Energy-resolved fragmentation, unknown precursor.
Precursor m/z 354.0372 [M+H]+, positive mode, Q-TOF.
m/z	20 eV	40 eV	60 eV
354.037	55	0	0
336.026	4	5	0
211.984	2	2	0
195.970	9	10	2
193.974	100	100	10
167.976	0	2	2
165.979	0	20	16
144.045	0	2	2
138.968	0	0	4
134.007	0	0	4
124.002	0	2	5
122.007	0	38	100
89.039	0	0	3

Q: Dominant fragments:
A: 193.974 C8H4NOS2+; 165.979 C7H4NS2+
Q: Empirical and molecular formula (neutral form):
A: C17H11N3O2S2
Q: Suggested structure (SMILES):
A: O=C(Nc1cccc(-c2ncco2)c1)c1csc(-c2cccs2)n1
